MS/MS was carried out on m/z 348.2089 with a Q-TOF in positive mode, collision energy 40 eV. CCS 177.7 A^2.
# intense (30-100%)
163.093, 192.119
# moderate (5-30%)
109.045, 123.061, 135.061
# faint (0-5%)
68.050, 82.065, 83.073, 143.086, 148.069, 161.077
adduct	[M+H]+
formula	C19H26FN3O2
smiles	CC(=O)N1CCN(C(=O)CN2CC(C)CC2c2ccccc2F)CC1
